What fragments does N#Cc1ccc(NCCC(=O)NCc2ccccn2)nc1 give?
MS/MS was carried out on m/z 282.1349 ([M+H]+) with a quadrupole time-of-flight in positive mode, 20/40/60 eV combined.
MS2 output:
132.0563 [100] <C7H6N3+>, 174.0671 [43] <C9H8N3O+>, 163.0874 [27] <C9H11N2O+>, 92.0499 [27] <C6H6N+>, 103.0295 [26] <C6H3N2+>, 109.0766 [26] <C6H9N2+>, 145.0768 [12] <C9H9N2+>, 105.0454 [8] <C6H5N2+>, 282.1356 [3] <C15H16N5O+>, 76.0186 [3] <C5H2N+>,
120.0560 [2] <C6H6N3+>
